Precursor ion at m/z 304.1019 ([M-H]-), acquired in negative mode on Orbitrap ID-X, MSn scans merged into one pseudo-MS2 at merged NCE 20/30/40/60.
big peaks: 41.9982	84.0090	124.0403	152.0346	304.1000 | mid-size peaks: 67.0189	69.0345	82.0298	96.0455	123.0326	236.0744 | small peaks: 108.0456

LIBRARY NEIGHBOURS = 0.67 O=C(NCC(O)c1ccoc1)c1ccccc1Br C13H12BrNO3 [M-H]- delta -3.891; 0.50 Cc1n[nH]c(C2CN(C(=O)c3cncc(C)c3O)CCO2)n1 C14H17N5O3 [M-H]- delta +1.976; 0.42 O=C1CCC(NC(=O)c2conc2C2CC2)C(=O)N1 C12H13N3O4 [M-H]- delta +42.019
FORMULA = C16H19NO3S
FRAGMENTS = 152.0346 C7H6NO3-, 124.0403 C6H6NO2-, 84.0090 C3H2NO2-
GROUPS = amide; alcohol; furan; thiophene
SMILES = O=C(NCC(O)c1ccoc1)C1(c2cccs2)CCCC1
